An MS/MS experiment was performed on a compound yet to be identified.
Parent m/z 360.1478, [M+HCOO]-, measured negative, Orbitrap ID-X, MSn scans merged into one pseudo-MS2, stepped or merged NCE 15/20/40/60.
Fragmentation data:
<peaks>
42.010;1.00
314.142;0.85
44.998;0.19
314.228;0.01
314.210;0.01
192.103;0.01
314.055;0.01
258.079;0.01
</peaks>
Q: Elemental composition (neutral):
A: C16H18FN5O
Q: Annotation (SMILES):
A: CCCCn1nnnc1NCc1ccc(-c2ccc(F)cc2)o1
